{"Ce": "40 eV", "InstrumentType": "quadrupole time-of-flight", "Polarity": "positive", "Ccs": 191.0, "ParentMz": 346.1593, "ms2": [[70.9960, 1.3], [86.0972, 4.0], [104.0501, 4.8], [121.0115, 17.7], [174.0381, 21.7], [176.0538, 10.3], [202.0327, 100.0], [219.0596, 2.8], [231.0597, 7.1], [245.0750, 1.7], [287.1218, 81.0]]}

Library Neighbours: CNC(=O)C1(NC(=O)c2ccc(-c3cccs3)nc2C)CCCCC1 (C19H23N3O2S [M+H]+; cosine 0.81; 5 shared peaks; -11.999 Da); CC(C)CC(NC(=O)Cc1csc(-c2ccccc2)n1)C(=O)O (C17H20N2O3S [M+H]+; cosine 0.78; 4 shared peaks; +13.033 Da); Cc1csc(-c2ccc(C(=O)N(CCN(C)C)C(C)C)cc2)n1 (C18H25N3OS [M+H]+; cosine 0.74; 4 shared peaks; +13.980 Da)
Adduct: [M+H]+
Formula: C18H23N3O2S
Fragments: 287.1218 C16H19N2OS+, 231.0597 C12H11N2OS+, 202.0327 C11H8NOS+, 176.0538 C10H10NS+, 174.0381 C10H8NS+
Diagnostic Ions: 86.0972 = leucine/isoleucine immonium
Groups: amide; benzene ring; thiazole
Smiles: CNC(=O)C(CC(C)C)NC(=O)c1sc(-c2ccccc2)nc1C
